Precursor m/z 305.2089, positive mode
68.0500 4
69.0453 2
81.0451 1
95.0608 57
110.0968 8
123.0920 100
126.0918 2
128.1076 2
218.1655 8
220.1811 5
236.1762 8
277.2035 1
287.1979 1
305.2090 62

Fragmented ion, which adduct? [M+H]+. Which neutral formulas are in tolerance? C17H27F3O (+0.7 ppm), C15H24N6O (+1.5 ppm), C19H28O3 (-7.3 ppm), C17H33ClS (+8.1 ppm), C12H28N6OS (-9.6 ppm); 13 CHNOPSFCl formulas within 10 ppm. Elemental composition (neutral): C15H24N6O. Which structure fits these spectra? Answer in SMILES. CCn1cc(CCN2CCCC(O)(Cn3ccnn3)C2)cn1. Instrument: Bruker timsTOF Pro 2. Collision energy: 20/40/60 eV combined. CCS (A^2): 168.2.
